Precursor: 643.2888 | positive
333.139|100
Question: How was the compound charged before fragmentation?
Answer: [2M+Na]+
Question: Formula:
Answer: C16H20F2N2O2
Question: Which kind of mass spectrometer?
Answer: Bruker timsTOF Pro 2
Question: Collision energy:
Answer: 40 eV
Question: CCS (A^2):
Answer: 241.6
